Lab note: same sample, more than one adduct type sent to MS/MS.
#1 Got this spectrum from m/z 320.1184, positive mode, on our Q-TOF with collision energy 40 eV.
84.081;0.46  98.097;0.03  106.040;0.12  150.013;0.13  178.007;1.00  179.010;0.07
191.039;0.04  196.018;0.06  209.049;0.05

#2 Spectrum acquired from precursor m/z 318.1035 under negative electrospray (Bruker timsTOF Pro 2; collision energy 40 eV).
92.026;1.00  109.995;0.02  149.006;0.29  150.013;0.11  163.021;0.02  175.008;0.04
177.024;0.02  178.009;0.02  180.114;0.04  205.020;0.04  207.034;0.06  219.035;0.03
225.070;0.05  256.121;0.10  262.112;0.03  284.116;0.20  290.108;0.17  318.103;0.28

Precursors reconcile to 319.1111 from 320.1184 as [M+H]+, 319.1108 from 318.1035 as [M-H]-.
Predicted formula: C14H17N5O2S. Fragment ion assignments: from the [M-H]- precursor, 290.108 C13H16N5OS-, 225.070 C10H13N2O2S-, 207.034 C8H7N4OS-, 205.020 C8H5N4OS-, 150.013 C6H4N3S-. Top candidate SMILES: CN(C(=O)c1csc(-c2cn[nH]c2)n1)C1CCCCNC1=O. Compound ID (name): N-methyl-N-(2-oxoazepan-3-yl)-2-(1H-pyrazol-4-yl)-1,3-thiazole-4-carboxamide.
